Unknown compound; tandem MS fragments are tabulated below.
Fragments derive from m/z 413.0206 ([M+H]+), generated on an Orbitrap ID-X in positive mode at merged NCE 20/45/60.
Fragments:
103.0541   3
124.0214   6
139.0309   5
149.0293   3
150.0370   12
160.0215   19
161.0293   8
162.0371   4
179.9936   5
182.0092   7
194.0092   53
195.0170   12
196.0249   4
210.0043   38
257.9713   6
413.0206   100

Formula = C17H17ClN2O2S3
Smiles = Cc1csc(-c2cc(S(=O)(=O)NCCc3ccc(Cl)cc3)c(C)s2)n1
